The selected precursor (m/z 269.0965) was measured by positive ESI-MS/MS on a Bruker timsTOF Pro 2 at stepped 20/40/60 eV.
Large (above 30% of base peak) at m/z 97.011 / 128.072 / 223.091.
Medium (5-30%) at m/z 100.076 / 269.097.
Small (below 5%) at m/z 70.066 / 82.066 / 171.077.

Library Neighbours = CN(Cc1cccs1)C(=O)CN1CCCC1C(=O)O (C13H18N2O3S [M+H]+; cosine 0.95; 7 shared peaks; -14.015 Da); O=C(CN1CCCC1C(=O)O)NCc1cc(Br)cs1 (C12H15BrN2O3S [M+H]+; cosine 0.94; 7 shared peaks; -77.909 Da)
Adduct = [M+H]+
Candidate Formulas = C7H11F3N6O2 (-1.2 ppm), C11H21ClO3S (-2.9 ppm), C12H16N2O3S (+4.0 ppm), C12H16F4S (-6.2 ppm), C11H19Cl2FN2 (-6.4 ppm); 28 CHNOPSFCl formulas within 10 ppm
Formula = C12H16N2O3S
Fragments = 223.091 C11H15N2OS+; 171.077 C7H11N2O3+; 128.072 C6H10NO2+; 100.076 C5H10NO+; 97.011 C5H5S+; 82.066 C5H8N+; 70.066 C4H8N+
Neutral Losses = CH2O2 (formic acid (or H2O + CO)) to 223.091
Groups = carboxylic acid, amide, tertiary amine, pyrrolidine, thiophene
Smiles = O=C(CN1CCCC1C(=O)O)NCc1cccs1
Name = (2R)-1-({[(thiophen-2-yl)methyl]carbamoyl}methyl)pyrrolidine-2-carboxylic acid
